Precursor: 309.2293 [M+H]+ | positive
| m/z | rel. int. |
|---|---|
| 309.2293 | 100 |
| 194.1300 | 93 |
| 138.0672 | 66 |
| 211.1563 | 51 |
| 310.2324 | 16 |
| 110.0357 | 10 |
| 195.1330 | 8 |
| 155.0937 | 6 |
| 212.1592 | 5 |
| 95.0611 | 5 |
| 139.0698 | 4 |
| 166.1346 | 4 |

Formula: C16H28N4O2
Smiles: CCc1c(NC(=O)NC2(C)CCOCC2)cnn1CC(C)C
Instrument: Bruker timsTOF Pro 2
Collision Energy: 20/40/60 eV combined
Ccs: 185.4
